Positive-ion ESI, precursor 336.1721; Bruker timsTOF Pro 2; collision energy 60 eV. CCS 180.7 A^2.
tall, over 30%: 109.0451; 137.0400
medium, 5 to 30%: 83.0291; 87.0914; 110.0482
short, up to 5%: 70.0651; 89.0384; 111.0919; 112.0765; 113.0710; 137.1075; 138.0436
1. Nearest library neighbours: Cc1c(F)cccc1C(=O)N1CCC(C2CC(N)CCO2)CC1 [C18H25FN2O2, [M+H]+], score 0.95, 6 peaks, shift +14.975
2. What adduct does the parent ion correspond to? [M+H]+
3. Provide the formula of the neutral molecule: C17H22FN3O3
4. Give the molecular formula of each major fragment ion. 137.1075 C8H13N2+, 137.0400 C8H6FO+, 109.0451 C7H6F+, 87.0914 C4H11N2+
5. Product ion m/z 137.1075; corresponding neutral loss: C9H10FNO3
6. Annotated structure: CC(=O)N1CCN(C(=O)CCNC(=O)c2cc(F)ccc2C)CC1
